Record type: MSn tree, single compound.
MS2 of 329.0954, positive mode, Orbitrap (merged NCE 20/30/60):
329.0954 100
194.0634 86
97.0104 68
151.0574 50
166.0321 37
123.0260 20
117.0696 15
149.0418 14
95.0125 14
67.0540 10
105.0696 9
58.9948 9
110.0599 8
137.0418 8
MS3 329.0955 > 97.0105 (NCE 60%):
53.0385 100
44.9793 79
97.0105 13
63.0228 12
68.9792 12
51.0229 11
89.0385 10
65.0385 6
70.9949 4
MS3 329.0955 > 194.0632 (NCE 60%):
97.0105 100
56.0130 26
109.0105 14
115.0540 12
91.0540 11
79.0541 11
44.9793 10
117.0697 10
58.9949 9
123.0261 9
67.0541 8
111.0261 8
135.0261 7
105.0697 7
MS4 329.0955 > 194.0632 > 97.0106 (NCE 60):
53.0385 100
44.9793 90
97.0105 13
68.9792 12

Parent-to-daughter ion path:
C17H17N2O3S+ -(C12H12N2O3)-> C5H5S+
C17H17N2O3S+ -(C7H5NO2)-> C10H12NOS+ -(C5H7NO)-> C5H5S+
- Give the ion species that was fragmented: [M+H]+
- What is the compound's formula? C17H16N2O3S
- Which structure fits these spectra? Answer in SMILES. O=C(c1cc(-c2ccco2)on1)N1CCC(c2cccs2)CC1
